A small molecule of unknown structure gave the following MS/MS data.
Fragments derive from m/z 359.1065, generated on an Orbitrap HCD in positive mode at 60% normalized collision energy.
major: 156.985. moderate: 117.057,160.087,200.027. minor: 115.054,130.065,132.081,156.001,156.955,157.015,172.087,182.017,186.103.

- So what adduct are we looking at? [M+H]+
- Calculate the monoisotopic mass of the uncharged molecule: 358.0997
- Give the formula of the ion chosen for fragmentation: C18H17ClFN4O+
- Which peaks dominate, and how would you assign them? 200.027 C9H8ClFNO+, 160.087 C9H10N3+, 156.985 C7H3ClFO+
- Formula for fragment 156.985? C7H3ClFO+
- The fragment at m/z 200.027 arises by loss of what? C9H9N3
- From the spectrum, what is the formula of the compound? C18H16ClFN4O
- Ring/double-bond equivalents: 12
- What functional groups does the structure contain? amide, benzene ring, pyridine, pyrazole, aryl fluoride, aryl chloride
- Please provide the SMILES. Cc1cc(-c2cccnc2)nn1CCNC(=O)c1c(F)cccc1Cl
